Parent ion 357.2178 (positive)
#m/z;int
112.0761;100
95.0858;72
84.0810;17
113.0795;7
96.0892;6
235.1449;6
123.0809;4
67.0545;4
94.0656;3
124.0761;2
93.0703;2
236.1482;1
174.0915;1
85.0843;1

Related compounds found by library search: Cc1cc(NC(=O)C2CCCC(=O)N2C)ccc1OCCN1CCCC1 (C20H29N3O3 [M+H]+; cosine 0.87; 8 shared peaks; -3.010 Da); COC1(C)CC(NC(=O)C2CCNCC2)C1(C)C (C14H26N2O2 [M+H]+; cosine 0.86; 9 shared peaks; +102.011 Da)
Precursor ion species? [M+H]+
From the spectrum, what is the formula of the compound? C21H28N2O3
What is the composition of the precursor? C21H29N2O3+
Peak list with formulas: 235.1449 C13H19N2O2+, 123.0809 C8H11O+, 112.0761 C6H10NO+, 95.0858 C7H11+, 84.0810 C5H10N+
Which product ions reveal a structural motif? 84.0810 = tetrahydropyridinium (piperidine type)
Degrees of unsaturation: 9
Which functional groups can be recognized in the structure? amide, methoxy, benzene ring, piperidine
Identify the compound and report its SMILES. COc1ccccc1NC(=O)C1CCN(C(=O)C2CC3CCC2C3)CC1
Which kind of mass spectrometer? Bruker timsTOF Pro 2
Which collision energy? 40 eV
Collision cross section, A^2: 191.8
